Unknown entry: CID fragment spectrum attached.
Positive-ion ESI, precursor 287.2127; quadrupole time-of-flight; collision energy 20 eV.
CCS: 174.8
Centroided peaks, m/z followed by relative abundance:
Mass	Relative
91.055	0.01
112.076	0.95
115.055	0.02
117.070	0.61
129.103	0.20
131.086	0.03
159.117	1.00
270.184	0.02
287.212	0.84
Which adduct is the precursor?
[M+H]+
Anyone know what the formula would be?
C18H26N2O
Structure, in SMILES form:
CC1(C)C(NCCNC(=O)C2CC2)CC1c1ccccc1
Compound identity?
N-{2-[(2,2-dimethyl-3-phenylcyclobutyl)amino]ethyl}cyclopropanecarboxamide
